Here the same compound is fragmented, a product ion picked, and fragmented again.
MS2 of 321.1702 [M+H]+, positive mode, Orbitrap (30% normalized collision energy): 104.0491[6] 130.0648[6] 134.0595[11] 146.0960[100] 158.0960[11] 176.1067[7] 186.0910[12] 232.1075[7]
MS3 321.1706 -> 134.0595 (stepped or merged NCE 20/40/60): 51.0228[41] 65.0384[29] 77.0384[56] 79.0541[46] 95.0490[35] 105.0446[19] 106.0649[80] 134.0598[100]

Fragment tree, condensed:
C19H21N4O+ -(C11H13N3)-> C8H8NO+
FORMULA	C19H20N4O
SMILES	CN(C)c1ccc(C(=O)Nc2ccc(Cn3ccnc3)cc2)cc1
